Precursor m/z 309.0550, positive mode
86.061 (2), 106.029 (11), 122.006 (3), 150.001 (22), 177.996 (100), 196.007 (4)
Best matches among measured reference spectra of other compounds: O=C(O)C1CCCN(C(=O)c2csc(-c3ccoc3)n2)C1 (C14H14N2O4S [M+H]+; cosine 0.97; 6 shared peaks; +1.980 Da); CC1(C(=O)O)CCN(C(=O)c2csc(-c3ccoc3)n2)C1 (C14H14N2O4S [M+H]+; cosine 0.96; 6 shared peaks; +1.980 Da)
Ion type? [M+H]+
Neutral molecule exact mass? 308.0467
Identify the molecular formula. C13H12N2O5S
Formula, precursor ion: C13H13N2O5S+
Identify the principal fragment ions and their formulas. 196.007 C8H6NO3S+, 177.996 C8H4NO2S+, 150.001 C7H4NOS+, 122.006 C6H4NS+
Canonical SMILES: C(=O)(O)C1CN(C(=O)c2csc(-c3ccoc3)n2)CCO1
MS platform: Bruker timsTOF Pro 2
CE: 40 eV
CCS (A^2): 164.0
